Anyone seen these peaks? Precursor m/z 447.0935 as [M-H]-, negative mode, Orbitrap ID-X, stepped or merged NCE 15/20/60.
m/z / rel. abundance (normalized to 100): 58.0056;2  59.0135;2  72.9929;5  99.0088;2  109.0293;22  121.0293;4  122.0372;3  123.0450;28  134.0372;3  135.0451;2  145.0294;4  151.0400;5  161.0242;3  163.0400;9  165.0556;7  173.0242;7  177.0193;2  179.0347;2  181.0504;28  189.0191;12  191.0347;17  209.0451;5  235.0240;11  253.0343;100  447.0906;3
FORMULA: C21H20O11
CLASS: Phenylpropanoids and polyketides > Cinnamic acids and derivatives > Hydroxycinnamic acids and derivatives
SMILES: c1c(CC(O)(C(=O)O)C(OC(=O)C=Cc2ccc(OC)c(O)c2)C(=O)O)ccc(O)c1O
NAME: Cimicifugic acid B
MAIN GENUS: Actaea
